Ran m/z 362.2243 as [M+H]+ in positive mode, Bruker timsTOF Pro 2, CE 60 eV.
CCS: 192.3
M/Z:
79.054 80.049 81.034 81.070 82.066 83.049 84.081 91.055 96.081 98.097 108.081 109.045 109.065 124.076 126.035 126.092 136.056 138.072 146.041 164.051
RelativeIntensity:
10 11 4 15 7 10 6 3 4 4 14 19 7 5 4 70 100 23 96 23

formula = C20H28FN3O2
name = 3-[2-(5-fluoro-2,3-dihydro-1H-indol-1-yl)-2-oxoethyl]-N-(2-methylpropyl)piperidine-1-carboxamide
smiles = c1c(F)ccc2c1CCN2C(=O)CC1CCCN(C(=O)NCC(C)C)C1
